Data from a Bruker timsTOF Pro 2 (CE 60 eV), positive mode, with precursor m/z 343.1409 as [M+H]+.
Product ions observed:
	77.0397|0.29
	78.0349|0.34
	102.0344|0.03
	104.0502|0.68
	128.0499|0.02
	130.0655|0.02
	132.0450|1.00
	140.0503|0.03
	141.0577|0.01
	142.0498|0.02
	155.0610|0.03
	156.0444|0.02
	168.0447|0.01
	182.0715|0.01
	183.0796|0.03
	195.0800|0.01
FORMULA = C17H18N4O4
SMILES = O=C(NCCCO)c1ccc(NCc2nc(-c3ccoc3)no2)cc1
